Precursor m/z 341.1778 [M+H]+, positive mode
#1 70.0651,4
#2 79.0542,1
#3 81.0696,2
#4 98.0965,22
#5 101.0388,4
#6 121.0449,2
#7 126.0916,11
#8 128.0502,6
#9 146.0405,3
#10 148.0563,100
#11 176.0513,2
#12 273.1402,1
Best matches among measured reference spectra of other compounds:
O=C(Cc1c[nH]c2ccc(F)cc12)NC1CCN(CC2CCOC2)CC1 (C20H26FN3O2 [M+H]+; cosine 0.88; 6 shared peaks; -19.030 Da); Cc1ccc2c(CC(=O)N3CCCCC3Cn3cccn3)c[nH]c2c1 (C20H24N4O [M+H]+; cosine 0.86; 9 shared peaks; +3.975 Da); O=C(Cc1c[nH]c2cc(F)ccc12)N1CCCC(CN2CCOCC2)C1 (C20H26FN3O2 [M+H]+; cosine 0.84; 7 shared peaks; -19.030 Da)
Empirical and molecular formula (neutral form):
C19H21FN4O
SMILES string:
O=C(Cc1c[nH]c2cc(F)ccc12)N1CCCCC1Cn1cccn1
Compound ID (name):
2-(6-fluoro-1H-indol-3-yl)-1-{2-[(1H-pyrazol-1-yl)methyl]piperidin-1-yl}ethan-1-one
Which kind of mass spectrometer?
Bruker timsTOF Pro 2
Collision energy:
60 eV
Collision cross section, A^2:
177.0
